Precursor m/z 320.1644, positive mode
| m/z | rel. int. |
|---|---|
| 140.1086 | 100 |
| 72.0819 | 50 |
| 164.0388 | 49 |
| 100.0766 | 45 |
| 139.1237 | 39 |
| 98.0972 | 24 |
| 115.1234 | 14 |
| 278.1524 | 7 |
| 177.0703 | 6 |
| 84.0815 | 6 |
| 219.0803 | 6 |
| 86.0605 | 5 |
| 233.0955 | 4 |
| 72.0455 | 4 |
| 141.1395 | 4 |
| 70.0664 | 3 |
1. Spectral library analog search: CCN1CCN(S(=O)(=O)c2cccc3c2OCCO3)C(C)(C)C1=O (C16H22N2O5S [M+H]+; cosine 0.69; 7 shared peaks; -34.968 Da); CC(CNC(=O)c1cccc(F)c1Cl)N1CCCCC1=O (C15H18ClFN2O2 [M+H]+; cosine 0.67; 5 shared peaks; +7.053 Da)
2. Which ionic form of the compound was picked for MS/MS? [M+H]+
3. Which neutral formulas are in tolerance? C12H23FN5O2P (-0.7 ppm), C13H25N3O4S (+1.7 ppm), C18H22FNO3 (-3.9 ppm); 30 CHNOPSFCl formulas within 10 ppm
4. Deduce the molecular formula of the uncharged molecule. C13H25N3O4S
5. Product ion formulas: 164.0388 C5H10NO3S+; 140.1086 C8H14NO+; 72.0819 C4H10N+
6. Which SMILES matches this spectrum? CC(=O)N1CCN(S(=O)(=O)C(C)C(=O)N(C)C)C(C)(C)C1
7. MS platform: Bruker timsTOF Pro 2
8. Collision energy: 40 eV
9. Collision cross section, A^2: 163.6
